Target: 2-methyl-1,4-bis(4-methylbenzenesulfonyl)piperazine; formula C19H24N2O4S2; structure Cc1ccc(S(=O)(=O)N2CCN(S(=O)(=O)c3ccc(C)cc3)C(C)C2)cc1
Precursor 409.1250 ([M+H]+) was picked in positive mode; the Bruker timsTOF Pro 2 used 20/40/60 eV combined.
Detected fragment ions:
70.066 37 C4H8N+
91.055 99 C7H7+
97.077 43 C5H9N2+
99.092 98 C5H11N2+
155.017 28 C7H7O2S+
253.101 51 C12H17N2O2S+
254.108 30 C12H18N2O2S+
409.126 100 C19H25N2O4S2+
CCS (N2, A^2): 190.0
